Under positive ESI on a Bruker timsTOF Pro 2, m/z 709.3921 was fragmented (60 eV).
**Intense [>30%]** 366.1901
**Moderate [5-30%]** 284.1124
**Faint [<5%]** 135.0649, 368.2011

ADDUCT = [2M+Na]+
NEUTRAL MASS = 343.2008
FORMULA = C18H25N5O2
SMILES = CC(NC(=O)NCc1ccc(OC2CCCCC2)cc1)c1nc[nH]n1
